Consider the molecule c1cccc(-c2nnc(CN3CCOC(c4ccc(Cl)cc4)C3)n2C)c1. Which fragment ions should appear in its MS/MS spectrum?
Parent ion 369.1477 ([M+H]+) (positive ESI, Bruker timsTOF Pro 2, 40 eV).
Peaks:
* m/z 103.055 I 3
* m/z 117.071 I 2
* m/z 125.016 I 9
* m/z 130.066 I 5
* m/z 139.032 I 15
* m/z 145.089 I 5
* m/z 151.032 I 6
* m/z 152.028 I 2
* m/z 160.088 I 38
* m/z 180.059 I 45
* m/z 210.069 I 100
Collision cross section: 191.5
